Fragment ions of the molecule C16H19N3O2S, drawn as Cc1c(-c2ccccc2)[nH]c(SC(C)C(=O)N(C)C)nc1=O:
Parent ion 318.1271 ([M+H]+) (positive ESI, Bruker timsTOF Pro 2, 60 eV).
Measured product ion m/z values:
strong (>30%): 117.0701 115.0545 91.0545 72.0805
medium (5-30%): 185.0712 143.0734 140.0498 130.0656 128.0618 105.0340 104.0496 86.0054 85.9692 77.0379 70.0284 69.0081
CCS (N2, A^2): 172.3
